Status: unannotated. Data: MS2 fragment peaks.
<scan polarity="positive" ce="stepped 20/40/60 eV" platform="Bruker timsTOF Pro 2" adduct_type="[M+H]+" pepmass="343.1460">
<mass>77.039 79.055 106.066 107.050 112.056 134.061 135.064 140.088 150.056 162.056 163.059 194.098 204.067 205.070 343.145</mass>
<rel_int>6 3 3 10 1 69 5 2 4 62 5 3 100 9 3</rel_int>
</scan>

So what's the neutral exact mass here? 342.1380
Best-matching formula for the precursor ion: C19H20FN2O3+
Write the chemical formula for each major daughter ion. 204.067 C11H10NO3+; 77.039 C6H5+
Fragment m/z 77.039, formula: C6H5+
Single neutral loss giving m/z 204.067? C8H10FN
Diagnostic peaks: 77.039 = phenyl
Neutral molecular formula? C19H19FN2O3
What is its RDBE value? 11
Can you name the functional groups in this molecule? amide, lactam, benzene ring, aryl fluoride
Connectivity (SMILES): CCN(C(=O)CCN1C(=O)COc2ccccc21)c1cccc(F)c1
Which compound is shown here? N-ethyl-N-(3-fluorophenyl)-3-(3-oxo-3,4-dihydro-2H-1,4-benzoxazin-4-yl)propanamide
